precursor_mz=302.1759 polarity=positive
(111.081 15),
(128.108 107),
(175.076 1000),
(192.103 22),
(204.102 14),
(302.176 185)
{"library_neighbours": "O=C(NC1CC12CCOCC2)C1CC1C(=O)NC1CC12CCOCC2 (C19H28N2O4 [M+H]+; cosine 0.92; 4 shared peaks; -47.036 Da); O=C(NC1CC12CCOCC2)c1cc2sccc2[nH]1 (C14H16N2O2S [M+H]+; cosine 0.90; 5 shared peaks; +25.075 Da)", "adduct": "[M+H]+", "formula": "C18H23NO3", "fragments": "175.076 C11H11O2+, 128.108 C7H14NO+", "name": "1-hydroxy-N-{6-oxaspiro[2.5]octan-1-yl}-5,6,7,8-tetrahydronaphthalene-2-carboxamide", "smiles": "O=C(NC1CC12CCOCC2)c1ccc2c(c1O)CCCC2", "instrument": "Bruker timsTOF Pro 2", "collision_energy": "20 eV", "ccs": "171.8"}
